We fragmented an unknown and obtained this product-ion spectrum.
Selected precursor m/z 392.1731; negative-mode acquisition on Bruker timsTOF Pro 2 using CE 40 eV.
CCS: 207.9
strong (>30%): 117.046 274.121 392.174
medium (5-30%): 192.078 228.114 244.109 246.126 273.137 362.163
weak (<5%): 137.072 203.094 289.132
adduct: [M-H]-
fragments: 246.126 C13H16N3O2-, 228.114 C13H14N3O-, 117.046 C7H5N2-
formula: C21H23N5O3
groups: amide; benzene ring; piperidine; pyrazole
smiles: C1(c2nc(-c3ccccc3)no2)CCN(C(=O)c2c[nH]nc2C2CCOC2)CC1
